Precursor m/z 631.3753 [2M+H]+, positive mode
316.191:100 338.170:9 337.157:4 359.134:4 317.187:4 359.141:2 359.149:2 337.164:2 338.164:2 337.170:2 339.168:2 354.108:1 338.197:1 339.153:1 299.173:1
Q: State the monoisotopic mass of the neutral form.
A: 315.1834
Q: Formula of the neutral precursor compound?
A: C19H25NO3
Q: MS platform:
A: Bruker timsTOF Pro 2
Q: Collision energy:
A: 20 eV
Q: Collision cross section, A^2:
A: 250.0
